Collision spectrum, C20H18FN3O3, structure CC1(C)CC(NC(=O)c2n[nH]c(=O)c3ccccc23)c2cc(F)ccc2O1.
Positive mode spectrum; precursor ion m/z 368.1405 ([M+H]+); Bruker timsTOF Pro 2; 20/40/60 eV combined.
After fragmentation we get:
190.060 24 C9H8N3O2+
179.088 100 C11H12FO+
173.036 6
151.056 9 C9H8FO+
137.040 15 C8H6FO+
130.035 2
130.031 6
130.027 5 C8H4NO+
125.041 14 C7H6FO+
123.061 6 C8H8F+
117.047 2
109.046 6 C7H6F+
102.034 3 C7H4N+
CCS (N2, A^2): 196.7
